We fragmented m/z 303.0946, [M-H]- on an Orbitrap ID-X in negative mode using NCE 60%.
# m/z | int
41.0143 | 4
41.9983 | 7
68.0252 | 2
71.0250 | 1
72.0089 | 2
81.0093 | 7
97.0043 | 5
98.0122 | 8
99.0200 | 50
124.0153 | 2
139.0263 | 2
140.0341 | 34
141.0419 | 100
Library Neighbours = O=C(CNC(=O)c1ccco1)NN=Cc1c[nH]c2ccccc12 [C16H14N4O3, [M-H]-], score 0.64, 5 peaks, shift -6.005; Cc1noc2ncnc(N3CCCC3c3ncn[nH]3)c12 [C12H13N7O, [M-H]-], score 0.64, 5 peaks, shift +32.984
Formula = C10H16N4O7
Fragments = 141.0419 C4H5N4O2-; 140.0341 C4H4N4O2-; 41.9983 CNO-
Class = Organooxygen compounds
Groups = alcohol; glycoside; pyrimidine
Smiles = Nc1nc(=O)c(OC2OC(CO)C(O)C(O)C2O)c(N)[nH]1
Name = Vicine
